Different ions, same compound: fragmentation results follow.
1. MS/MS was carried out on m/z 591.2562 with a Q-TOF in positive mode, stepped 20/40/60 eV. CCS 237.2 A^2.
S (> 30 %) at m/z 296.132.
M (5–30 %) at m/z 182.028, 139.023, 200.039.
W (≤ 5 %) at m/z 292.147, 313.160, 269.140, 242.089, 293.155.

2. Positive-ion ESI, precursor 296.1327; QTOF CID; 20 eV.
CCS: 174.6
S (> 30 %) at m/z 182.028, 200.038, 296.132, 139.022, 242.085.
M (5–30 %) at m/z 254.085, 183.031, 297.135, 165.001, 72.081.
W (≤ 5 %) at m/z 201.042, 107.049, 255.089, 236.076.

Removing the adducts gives 295.1245 from 591.2562 as [2M+H]+; 295.1254 from 296.1327 as [M+H]+.
{"formula": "C15H21NO3S", "fragments": "from the [M+H]+ precursor, 254.085 C12H16NO3S+, 242.085 C11H16NO3S+, 200.038 C8H10NO3S+, 182.028 C8H8NO2S+, 139.022 C7H7OS+", "smiles": "O=C(Cc1ccc(S(=O)(=O)C(C)C)cc1)NC(C)C=C", "name": "N-(but-3-en-2-yl)-2-[4-(propane-2-sulfonyl)phenyl]acetamide"}
